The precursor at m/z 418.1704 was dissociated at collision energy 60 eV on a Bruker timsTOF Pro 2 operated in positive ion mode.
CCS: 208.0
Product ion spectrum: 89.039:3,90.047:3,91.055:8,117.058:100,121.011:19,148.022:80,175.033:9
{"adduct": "[M+H]+", "neutral_mass": "417.1623", "candidate_formulas": "C23H23N5OS (+1.9 ppm), C15H33ClN3O4PS (+3.2 ppm), C25H21F2N3O (-5.1 ppm), C12H29ClN7O5P (-6.0 ppm), C16H28N5O4PS (+7.6 ppm); 129 CHNOPSFCl formulas within 10 ppm", "formula": "C23H23N5OS", "fragments": "117.058 C8H7N+; 91.055 C7H7+", "smiles": "O=C(NCc1ccccc1)C1CCN(c2nn3cc(-c4ccccc4)nc3s2)CC1", "name": "N-benzyl-1-{6-phenylimidazo[2,1-b][1,3,4]thiadiazol-2-yl}piperidine-4-carboxamide"}
